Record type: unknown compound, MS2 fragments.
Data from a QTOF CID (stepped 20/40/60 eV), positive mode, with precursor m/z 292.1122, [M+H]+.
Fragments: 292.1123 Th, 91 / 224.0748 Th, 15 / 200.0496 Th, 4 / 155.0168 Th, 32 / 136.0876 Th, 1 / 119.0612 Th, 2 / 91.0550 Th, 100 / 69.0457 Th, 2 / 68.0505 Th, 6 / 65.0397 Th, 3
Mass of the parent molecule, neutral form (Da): 291.1041. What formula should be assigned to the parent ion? C14H18N3O2S+. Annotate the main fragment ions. 224.0748 C11H14NO2S+, 200.0496 C7H10N3O2S+, 155.0168 C7H7O2S+, 91.0550 C7H7+, 68.0505 C4H6N+. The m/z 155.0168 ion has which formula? C7H7O2S+. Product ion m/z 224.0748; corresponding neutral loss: C3H4N2. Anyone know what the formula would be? C14H17N3O2S. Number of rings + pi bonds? 8. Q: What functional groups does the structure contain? sulfonamide, benzene ring, pyrrolidine, pyrazole. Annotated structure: Cc1ccc(S(=O)(=O)N2CCC(n3cccn3)C2)cc1.
